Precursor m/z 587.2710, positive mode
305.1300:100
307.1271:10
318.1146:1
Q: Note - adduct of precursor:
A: [2M+Na]+
Q: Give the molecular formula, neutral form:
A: C14H22N2O2S
Q: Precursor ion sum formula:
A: C28H44N4NaO4S2+
Q: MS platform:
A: Bruker timsTOF Pro 2
Q: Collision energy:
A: 40 eV
Q: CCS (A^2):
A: 231.8
